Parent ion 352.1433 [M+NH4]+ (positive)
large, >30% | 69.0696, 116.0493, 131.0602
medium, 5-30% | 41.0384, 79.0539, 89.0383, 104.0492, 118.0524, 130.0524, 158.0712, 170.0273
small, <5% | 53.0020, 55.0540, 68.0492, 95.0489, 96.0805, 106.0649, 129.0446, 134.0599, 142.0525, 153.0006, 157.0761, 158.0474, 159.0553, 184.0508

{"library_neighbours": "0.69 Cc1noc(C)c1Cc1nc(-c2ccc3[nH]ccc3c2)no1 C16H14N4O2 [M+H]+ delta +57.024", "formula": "C15H18N4O3S", "groups": "nitrile; sulfonamide; benzene ring", "smiles": "CCC(C#N)(CC)c1nc(Cc2cccc(S(N)(=O)=O)c2)no1", "instrument": "Orbitrap ID-X", "collision_energy": "60% (normalized)"}
